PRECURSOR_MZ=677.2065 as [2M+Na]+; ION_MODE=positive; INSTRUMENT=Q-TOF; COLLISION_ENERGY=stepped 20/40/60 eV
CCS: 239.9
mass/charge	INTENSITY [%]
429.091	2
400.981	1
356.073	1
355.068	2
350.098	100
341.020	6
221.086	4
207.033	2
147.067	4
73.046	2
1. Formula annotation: C16H16F3NO3
2. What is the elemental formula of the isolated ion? C32H32F6N2NaO6+
3. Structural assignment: O=C(O)C1CCCN1C(=O)C1CC1c1ccccc1C(F)(F)F
4. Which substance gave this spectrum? 1-{2-[2-(trifluoromethyl)phenyl]cyclopropanecarbonyl}pyrrolidine-2-carboxylic acid
